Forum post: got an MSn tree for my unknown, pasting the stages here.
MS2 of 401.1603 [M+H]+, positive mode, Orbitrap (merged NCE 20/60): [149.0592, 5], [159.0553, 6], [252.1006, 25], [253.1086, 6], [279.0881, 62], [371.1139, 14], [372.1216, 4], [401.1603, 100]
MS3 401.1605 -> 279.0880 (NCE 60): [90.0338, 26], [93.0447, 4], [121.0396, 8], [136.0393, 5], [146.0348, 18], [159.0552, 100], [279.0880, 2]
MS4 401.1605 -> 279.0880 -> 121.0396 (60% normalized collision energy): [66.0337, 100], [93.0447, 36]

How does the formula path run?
C23H21N4O3+ -(C8H10O)-> C15H11N4O2+
Molecular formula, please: C23H20N4O3
What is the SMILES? CCOc1ccccc1C(=O)Nc1ccc(-n2c(C)nc3ncccc3c2=O)cc1
